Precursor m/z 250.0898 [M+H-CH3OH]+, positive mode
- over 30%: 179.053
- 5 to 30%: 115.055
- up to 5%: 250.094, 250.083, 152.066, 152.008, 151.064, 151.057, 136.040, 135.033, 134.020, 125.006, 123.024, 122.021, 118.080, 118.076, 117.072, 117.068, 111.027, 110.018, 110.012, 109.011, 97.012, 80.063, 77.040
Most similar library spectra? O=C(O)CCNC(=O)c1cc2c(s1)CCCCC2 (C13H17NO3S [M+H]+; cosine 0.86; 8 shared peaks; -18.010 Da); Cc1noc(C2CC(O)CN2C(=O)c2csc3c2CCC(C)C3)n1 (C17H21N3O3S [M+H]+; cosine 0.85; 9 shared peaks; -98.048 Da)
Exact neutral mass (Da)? 281.1086
What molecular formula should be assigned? C14H19NO3S
What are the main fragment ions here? 179.053 C10H11OS+, 151.057 C9H11S+, 111.027 C6H7S+, 97.012 C5H5S+
Compound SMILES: O=C(NCCC(=O)OC)c1csc2c1CCC(C)C2
Instrument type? Bruker timsTOF Pro 2
Which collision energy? 20/40/60 eV combined
Collision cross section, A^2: 155.8
